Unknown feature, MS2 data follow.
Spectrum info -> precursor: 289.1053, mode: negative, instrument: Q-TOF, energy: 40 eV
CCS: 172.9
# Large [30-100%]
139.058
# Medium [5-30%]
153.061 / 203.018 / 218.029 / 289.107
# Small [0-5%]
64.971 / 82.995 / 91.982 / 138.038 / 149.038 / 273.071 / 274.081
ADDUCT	[M-H]-
NEUTRAL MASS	290.1123
PRECURSOR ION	C12H21N2O2S2-
FRAGMENTS	273.071 C11H17N2O2S2-; 139.058 C8H11S-
FORMULA	C12H22N2O2S2
RDBE	3
GROUPS	primary amine, sulfonamide, thiophene
SMILES	CC(C)(N)CNS(=O)(=O)c1ccc(C(C)(C)C)s1
